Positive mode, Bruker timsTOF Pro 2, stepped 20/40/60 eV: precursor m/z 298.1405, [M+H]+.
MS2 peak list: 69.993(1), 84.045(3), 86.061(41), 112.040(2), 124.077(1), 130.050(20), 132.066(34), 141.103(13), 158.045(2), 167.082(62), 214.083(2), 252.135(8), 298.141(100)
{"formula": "C13H19N3O5", "smiles": "CC(C)(C)c1cc(NC(=O)N2CCOC(C(=O)O)C2)no1"}
